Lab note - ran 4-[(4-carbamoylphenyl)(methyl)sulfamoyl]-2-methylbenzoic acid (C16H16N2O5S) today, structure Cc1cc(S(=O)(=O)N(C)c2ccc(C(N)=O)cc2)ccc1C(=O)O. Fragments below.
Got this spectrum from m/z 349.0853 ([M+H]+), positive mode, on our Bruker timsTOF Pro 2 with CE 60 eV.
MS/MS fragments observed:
132.0447 -> I=100, 149.0712 -> I=59, 106.0654 -> I=53, 194.0967 -> I=47, 180.0812 -> I=46, 105.0577 -> I=30, 104.0502 -> I=24, 181.0878 -> I=23, 167.0742 -> I=15, 77.0391 -> I=14, 118.0417 -> I=13, 89.0393 -> I=13, 121.0527 -> I=13, 79.0544 -> I=10, 179.0733 -> I=10
